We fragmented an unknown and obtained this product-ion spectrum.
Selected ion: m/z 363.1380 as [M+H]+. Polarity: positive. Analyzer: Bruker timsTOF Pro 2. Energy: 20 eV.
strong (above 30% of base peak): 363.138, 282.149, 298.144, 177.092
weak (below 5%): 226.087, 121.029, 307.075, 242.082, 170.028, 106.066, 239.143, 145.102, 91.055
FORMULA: C18H22N2O4S
SMILES: CC(C)COc1ccc(C(=O)NCc2ccc(S(N)(=O)=O)cc2)cc1
